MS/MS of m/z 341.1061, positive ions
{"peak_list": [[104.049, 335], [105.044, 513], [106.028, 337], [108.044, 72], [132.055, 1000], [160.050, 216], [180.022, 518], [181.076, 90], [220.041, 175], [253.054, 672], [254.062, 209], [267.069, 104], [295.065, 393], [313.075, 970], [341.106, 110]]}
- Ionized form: [M+H]+
- Exact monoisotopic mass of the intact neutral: 340.0994
- Elemental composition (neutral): C17H16N4O2S
- Neutral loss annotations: C2H4 (ethylene) to 313.075; C2H6O (ethanol) to 295.065
- Structure, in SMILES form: CCOC(=O)CSc1nnc(-c2cccnc2)n1-c1ccccc1
- Instrument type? Orbitrap ID-X
- Collision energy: NCE 45
